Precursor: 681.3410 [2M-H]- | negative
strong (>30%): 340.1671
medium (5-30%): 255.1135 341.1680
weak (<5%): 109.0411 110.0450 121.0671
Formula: C19H23N3O3
Fragments: 340.1671 C19H22N3O3-; 109.0411 C5H5N2O-
Smiles: Cc1ccc(CC(=O)N2CCCC(c3noc(C4CC4)n3)C2)cc1O
Instrument: Bruker timsTOF Pro 2
Collision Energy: 40 eV
Ccs: 255.3
